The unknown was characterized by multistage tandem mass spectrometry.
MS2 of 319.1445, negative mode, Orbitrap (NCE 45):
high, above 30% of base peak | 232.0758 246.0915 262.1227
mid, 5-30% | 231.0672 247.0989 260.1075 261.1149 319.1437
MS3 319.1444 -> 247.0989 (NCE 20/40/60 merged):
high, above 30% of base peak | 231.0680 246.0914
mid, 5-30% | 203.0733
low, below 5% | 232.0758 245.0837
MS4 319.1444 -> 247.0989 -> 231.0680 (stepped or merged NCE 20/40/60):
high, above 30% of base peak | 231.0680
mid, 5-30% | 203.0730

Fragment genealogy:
C20H19N2O2- -(C3H6NO)-> C17H13NO- -(CH4)-> C16H9NO-
Determine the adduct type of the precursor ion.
[M-H]-
Elemental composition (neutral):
C20H20N2O2
Inferred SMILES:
COc1cccc(-c2[nH]c3ccccc3c2C2CCC(=O)N2C)c1
